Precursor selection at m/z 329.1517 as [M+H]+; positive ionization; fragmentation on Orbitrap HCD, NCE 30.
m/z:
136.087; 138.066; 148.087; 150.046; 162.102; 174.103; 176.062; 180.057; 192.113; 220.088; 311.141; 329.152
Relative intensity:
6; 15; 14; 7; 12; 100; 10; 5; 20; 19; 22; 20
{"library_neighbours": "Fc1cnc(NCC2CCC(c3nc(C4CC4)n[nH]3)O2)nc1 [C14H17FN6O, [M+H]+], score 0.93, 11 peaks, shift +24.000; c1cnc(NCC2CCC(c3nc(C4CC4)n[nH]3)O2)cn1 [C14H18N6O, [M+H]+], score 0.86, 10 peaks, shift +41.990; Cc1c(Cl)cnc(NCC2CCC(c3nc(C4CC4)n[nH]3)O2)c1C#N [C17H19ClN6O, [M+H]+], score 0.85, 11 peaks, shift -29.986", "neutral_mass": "328.1448", "candidate_formulas": "C16H17FN6O (-1.1 ppm), C15H27ClF2OS (+1.5 ppm), C8H19ClF2N10 (-2.0 ppm), C11H17F5N6 (+2.9 ppm), C15H21FN2O5 (+3.0 ppm); 25 CHNOPSFCl formulas within 5 ppm", "formula": "C16H17FN6O", "fragments": "311.141 C16H16FN6+, 220.088 C11H11FN3O+, 192.113 C10H14N3O+, 174.103 C10H12N3+, 138.066 C6H8N3O+", "groups": "nitrile; pyridine; aryl fluoride", "smiles": "N#Cc1cnc(NCC2CCC(c3nc(C4CC4)n[nH]3)O2)c(F)c1"}
